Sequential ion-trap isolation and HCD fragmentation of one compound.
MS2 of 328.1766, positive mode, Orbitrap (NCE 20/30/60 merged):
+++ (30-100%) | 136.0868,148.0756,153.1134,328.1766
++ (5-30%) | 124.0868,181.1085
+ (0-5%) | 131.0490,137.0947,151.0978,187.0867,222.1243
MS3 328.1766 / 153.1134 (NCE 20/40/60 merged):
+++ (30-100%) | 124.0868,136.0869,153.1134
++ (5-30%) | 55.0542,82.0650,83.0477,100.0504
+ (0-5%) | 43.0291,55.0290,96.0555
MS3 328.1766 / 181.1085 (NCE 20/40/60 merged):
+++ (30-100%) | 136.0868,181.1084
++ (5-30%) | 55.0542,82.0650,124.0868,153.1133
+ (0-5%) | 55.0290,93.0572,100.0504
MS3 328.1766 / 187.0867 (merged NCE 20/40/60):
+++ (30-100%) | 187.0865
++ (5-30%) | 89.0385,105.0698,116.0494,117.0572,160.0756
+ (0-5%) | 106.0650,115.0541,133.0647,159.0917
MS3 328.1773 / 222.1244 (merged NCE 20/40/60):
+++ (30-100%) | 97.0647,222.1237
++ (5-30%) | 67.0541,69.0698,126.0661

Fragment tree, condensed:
C17H22N5O2+, minus C10H9NO2 gives C7H13N4+
C17H22N5O2+, minus C9H9NO gives C8H13N4O+
C17H22N5O2+, minus C6H11N3O gives C11H11N2O+
1. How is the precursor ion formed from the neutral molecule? [M+H]+
2. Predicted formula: C17H21N5O2
3. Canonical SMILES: C1CNC(C(=O)NCc2nnc3n2CCCC3)c2ccccc2O1
4. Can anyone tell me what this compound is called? N-({5H,6H,7H,8H-[1,2,4]triazolo[4,3-a]pyridin-3-yl}methyl)-2,3,4,5-tetrahydro-1,4-benzoxazepine-5-carboxamide
